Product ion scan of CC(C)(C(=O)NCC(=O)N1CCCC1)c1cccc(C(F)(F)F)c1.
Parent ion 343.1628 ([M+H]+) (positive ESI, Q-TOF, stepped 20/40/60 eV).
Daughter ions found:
72.0817 23 | 109.0456 7 | 129.1031 2 | 159.0421 99 | 187.0738 100 | 244.0950 9 | 272.0903 15 | 325.1539 4 | 343.1639 15
